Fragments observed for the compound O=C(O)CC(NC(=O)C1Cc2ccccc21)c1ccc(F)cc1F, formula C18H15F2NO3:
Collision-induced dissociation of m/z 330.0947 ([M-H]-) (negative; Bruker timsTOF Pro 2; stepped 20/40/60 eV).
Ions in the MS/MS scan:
137.041[100] (C8H6FO-)
146.061[60] (C9H8NO-)
330.094[11] (C18H14F2NO3-)
144.045[9] (C9H6NO-)
310.087[4] (C18H13FNO3-)
138.035[3] (C10H4N-)
103.055[2] (C8H7-)
135.025[2] (C8H4FO-)
CCS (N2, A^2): 188.4
